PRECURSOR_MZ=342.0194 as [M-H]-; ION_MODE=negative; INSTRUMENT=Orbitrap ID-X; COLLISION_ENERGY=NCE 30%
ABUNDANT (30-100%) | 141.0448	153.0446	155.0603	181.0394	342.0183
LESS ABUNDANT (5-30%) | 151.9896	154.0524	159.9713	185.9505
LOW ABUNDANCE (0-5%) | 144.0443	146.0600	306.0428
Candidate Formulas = C15H15ClFNOS2 (-0.2 ppm), C17H6N5O2P (+2.2 ppm), C17H11Cl2N3O (-3.6 ppm); 59 CHNOPSFCl formulas within 5 ppm
Formula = C17H11Cl2N3O
Fragments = 185.9505 C7H2Cl2NO-, 181.0394 C11H5N2O-, 159.9713 C6H4Cl2N-, 155.0603 C10H7N2-, 154.0524 C10H6N2-, 153.0446 C10H5N2-, 151.9896 C7H3ClNO-, 141.0448 C9H5N2-
Groups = amide; nitrile; benzene ring; indole; aryl chloride
Smiles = N#Cc1cn(CC(=O)Nc2cccc(Cl)c2Cl)c2ccccc12
